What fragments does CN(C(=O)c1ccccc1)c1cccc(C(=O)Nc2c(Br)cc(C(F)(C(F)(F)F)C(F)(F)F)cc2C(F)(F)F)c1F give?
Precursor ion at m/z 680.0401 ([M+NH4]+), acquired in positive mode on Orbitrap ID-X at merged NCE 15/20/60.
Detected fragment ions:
95.049 Th / 21;
105.033 Th / 38;
180.081 Th / 23;
208.076 Th / 25;
209.084 Th / 100;
241.074 Th / 22;
256.077 Th / 30;
274.089 Th / 15
